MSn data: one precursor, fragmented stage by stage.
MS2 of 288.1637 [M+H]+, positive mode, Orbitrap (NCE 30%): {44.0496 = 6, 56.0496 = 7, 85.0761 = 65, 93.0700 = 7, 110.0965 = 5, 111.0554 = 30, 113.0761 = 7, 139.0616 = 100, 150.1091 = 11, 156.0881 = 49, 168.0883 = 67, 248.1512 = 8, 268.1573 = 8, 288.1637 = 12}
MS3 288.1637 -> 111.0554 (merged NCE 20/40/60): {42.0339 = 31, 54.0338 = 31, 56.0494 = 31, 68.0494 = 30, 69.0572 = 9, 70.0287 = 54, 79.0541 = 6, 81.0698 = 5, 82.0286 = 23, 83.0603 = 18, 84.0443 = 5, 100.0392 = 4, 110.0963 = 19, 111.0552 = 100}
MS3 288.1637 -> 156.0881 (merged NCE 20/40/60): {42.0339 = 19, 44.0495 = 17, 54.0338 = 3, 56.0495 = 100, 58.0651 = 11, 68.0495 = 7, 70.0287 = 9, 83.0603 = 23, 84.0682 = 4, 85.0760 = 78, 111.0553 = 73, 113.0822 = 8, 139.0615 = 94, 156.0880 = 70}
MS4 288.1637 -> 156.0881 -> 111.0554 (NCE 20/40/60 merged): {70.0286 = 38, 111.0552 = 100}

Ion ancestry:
C12H20F2N5O+ -(C7H13F2N3)-> C5H7N2O+
C12H20F2N5O+ -(C7H10F2)-> C5H10N5O+ -(H3N3)-> C5H7N2O+
formula: C12H19F2N5O
smiles: Cc1c(NC(=O)NCC2CCCCC2(F)F)nnn1C
